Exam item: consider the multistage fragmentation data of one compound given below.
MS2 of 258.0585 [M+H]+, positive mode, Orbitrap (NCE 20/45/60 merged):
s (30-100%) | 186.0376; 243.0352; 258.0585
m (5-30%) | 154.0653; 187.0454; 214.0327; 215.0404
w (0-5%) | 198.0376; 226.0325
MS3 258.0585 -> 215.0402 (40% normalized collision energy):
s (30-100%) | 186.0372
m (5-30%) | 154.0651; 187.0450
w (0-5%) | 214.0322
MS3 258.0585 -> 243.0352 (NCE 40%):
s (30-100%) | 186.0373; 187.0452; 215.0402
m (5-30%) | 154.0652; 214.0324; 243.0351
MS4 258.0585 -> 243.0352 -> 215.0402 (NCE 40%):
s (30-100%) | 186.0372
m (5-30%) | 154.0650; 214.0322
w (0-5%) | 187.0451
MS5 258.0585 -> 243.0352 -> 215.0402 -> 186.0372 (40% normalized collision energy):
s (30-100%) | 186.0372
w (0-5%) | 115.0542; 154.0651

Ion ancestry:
C14H12NO2S+ -(C2H3O)-> C12H9NOS+
C14H12NO2S+ -(CH3)-> C13H9NO2S+ -(CO)-> C12H9NOS+ -(CHO)-> C11H8NS+
Formula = C14H11NO2S
Smiles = COc1cc(-c2nc3ccccc3s2)ccc1O
